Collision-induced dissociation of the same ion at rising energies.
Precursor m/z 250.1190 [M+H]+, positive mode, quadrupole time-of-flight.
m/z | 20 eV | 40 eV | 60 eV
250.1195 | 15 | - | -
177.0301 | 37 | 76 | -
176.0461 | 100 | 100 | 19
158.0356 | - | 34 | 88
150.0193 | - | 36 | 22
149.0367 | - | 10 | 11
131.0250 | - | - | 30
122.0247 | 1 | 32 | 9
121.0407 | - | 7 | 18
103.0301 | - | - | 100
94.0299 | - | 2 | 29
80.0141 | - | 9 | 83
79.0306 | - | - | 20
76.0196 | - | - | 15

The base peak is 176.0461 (C8H6N3O2+) when the collision energy is low and 103.0301 (C6H3N2+) when it is high.
1. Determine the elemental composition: C12H15N3O3
2. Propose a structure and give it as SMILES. Cc1oc2nc[nH]c(=O)c2c1C(=O)NCC(C)C
